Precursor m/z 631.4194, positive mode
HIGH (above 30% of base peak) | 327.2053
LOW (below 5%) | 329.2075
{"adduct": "[2M+Na]+", "formula": "C18H28N2O2", "instrument": "Bruker timsTOF Pro 2", "collision_energy": "40 eV", "ccs": "254.0"}
